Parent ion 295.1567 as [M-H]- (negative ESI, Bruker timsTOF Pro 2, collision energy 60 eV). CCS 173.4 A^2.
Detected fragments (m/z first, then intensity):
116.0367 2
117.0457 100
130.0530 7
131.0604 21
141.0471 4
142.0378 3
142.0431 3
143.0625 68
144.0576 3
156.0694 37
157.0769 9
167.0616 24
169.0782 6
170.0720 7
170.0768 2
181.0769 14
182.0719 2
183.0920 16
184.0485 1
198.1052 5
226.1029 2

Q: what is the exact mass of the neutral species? 296.1637. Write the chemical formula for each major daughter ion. 183.0920 C12H11N2-, 181.0769 C12H9N2-, 167.0616 C11H7N2-, 157.0769 C10H9N2-, 156.0694 C10H8N2-, 143.0625 C9H7N2-, 131.0604 C8H7N2-, 117.0457 C7H5N2-. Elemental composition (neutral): C17H20N4O. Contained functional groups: amide; nitrile; benzene ring; piperidine; imidazole. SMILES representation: CC(C)(C#N)C(=O)N1CCCCC1c1nc2ccccc2[nH]1.
